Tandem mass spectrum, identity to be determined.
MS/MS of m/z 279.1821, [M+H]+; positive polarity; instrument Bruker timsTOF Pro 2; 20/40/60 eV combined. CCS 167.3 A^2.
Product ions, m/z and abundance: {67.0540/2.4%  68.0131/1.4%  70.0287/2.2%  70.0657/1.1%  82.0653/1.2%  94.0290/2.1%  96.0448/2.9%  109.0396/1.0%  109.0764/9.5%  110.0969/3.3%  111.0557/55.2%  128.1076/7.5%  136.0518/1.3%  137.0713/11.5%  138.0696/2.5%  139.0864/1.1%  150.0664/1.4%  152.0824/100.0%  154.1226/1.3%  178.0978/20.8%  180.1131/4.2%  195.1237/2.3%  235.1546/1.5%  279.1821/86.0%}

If [M+H]+ is correct, the neutral compound is 279.1821 - 1.0073 = 278.1748 Da.
Note: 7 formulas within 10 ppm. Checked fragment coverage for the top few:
C14H22N4O2 +2.0 ppm, 98%
C11H23FN4O3 -2.1 ppm, 10%
C12H27N2O3P -4.0 ppm, 8%
C9H23ClN8 +5.0 ppm, 62%
Of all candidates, C14H22N4O2 explains the product ions best (+2.0 ppm, RDBE 6).
Breaking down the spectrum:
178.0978 C9H12N3O+, loss of C5H11NO
152.0824 C7H10N3O+, loss of C7H13NO
137.0713 C7H9N2O+, loss of C7H14N2O
111.0557 C5H7N2O+, loss of C9H16N2O
109.0764 C6H9N2+, loss of C8H14N2O2
Conclusion: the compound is COc1cc(N2CCN(C3CCCC3O)CC2)ncn1, formula C14H22N4O2.
